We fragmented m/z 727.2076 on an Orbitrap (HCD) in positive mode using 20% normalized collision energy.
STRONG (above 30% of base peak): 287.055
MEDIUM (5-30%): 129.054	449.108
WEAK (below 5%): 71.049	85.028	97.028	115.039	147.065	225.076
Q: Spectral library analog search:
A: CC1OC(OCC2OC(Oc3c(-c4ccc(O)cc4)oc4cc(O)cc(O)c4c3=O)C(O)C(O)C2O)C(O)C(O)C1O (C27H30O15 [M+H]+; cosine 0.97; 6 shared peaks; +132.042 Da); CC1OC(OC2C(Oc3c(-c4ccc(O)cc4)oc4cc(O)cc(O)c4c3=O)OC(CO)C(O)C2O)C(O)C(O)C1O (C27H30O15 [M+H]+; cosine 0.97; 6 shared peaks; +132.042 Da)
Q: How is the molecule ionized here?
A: [M+H]+
Q: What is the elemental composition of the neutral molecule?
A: C32H38O19
Q: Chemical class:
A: Phenylpropanoids and polyketides / Flavonoids
Q: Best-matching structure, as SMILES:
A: CC1OC(OCC2OC(Oc3c(-c4ccc(O)cc4)oc4cc(O)cc(O)c4c3=O)C(OC3OCC(O)C(O)C3O)C(O)C2O)C(O)C(O)C1O
Q: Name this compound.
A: Camelliaside B
